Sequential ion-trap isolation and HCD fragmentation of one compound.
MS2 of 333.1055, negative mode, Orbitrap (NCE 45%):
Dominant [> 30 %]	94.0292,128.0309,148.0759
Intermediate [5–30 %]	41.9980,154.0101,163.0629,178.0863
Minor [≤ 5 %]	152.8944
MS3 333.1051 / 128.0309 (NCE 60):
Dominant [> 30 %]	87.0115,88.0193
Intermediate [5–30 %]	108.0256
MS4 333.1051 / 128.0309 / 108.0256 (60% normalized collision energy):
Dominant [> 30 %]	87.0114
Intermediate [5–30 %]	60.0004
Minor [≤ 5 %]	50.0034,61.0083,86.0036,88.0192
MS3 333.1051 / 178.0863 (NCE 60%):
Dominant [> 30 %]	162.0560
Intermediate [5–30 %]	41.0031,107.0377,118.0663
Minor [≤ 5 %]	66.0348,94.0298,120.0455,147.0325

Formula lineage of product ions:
C17H15F2N2O3-, minus C11H11NO3 gives C6H4F2N-, minus FH gives C6H3FN-
C17H15F2N2O3-, minus C7H3F2NO gives C10H12NO2-
- How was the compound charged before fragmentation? [M-H]-
- What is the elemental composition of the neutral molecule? C17H16F2N2O3
- Connectivity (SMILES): COc1cc(=O)n2c(c1C(=O)Nc1cc(F)cc(F)c1)CCCC2
